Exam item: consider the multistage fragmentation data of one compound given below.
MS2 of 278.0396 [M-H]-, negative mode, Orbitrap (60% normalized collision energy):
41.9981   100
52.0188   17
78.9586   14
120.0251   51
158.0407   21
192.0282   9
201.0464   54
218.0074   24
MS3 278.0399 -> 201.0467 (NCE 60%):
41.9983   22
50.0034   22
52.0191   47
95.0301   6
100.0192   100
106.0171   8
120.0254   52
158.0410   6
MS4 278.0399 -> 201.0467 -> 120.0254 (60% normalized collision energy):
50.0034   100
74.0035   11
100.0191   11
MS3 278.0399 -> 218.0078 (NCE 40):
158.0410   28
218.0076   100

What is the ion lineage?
C12H9FN3O2S- -(CH4N2O)-> C11H5FNOS-
1. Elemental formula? C12H10FN3O2S
2. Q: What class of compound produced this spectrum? Thiophene carboxylic acids and derivatives
3. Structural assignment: c1(C(N)=O)cc(-c2ccc(F)cc2)sc1NC(N)=O
4. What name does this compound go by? TPCA-1
